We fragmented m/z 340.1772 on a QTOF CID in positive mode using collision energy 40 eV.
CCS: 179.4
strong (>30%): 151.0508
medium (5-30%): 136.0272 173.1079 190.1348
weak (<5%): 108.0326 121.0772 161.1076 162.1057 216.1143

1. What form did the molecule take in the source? [M+H]+
2. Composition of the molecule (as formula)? C18H21N5O2
3. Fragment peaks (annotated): 190.1348 C11H16N3+; 173.1079 C11H13N2+; 151.0508 C7H7N2O2+
4. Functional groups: methoxy, urea, pyridine, pyrrolidine
5. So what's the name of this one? (6R)-N-(5-methoxypyridin-3-yl)-2,8,14-triazatricyclo[8.4.0.0,2,6]tetradeca-1(14),10,12-triene-8-carboxamide
6. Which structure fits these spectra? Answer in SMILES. COc1cncc(NC(=O)N2Cc3cccnc3N3CCCC3C2)c1
